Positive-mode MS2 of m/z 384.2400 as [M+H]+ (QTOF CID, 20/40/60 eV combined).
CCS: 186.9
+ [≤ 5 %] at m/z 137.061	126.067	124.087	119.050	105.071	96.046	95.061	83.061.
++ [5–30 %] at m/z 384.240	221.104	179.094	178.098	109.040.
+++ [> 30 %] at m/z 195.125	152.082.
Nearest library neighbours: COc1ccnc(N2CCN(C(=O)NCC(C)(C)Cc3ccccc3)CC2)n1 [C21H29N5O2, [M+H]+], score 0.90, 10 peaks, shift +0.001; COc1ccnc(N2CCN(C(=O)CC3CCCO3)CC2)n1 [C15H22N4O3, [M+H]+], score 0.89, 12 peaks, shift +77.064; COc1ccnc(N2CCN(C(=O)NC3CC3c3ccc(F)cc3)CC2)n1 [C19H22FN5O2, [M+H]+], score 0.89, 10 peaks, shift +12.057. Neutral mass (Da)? 383.2321. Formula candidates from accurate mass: C16H32F3N5S (-0.9 ppm), C12H31FN9O2P (+1.3 ppm), C21H29N5O2 (+1.6 ppm), C16H30ClN9 (+3.8 ppm); 34 CHNOPSFCl formulas within 10 ppm. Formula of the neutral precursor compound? C21H29N5O2. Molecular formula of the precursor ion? C21H30N5O2+. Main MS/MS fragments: 221.104 C10H13N4O2+; 195.125 C9H15N4O+; 179.094 C8H11N4O+; 178.098 C9H12N3O+; 152.082 C7H10N3O+; 126.067 C5H8N3O+; 109.040 C5H5N2O+; 95.061 C5H7N2+. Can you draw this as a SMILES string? COc1ccnc(N2CCN(C(=O)NCC(C)(C)c3ccccc3C)CC2)n1. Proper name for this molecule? 4-(4-methoxypyrimidin-2-yl)-N-[2-methyl-2-(2-methylphenyl)propyl]piperazine-1-carboxamide.
